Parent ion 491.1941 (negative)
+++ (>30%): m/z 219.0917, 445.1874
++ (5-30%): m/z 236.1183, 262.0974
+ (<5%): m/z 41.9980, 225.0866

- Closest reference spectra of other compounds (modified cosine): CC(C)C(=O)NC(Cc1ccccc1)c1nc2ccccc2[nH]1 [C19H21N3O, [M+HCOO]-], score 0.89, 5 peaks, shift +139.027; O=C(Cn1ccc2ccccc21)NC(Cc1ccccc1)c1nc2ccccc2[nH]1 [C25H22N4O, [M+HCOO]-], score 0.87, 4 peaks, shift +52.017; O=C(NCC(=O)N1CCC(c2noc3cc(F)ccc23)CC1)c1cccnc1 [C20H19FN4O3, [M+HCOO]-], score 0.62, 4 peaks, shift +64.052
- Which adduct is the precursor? [M+HCOO]-
- Which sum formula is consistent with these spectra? C25H26N4O4
- Which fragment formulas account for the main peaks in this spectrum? 445.1874 C25H25N4O4-, 262.0974 C16H12N3O-, 236.1183 C15H14N3-, 219.0917 C15H11N2-
- Which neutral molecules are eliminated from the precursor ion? CH2O2 (formic acid from the adduct) to 445.1874
- What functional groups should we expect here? methoxy, urea, benzene ring, pyridine, indole
- Structural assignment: COc1cc(NC(=O)NCC(c2cccnc2)c2c[nH]c3ccccc23)cc(OC)c1OC
- Proposed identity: 1-[2-(1H-INDOL-3-YL)-2-(PYRIDIN-3-YL)ETHYL]-3-(3,4,5-TRIMETHOXYPHENYL)UREA
- MS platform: Orbitrap ID-X
- Energy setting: 15% (normalized)
